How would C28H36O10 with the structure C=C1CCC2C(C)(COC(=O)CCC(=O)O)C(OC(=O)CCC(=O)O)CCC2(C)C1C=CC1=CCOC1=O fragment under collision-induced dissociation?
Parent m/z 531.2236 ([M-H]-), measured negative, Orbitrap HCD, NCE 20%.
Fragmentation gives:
m/z 99.008 intensiteit 100.0 C4H3O3-; m/z 431.207 intensiteit 6.1 C24H31O7-
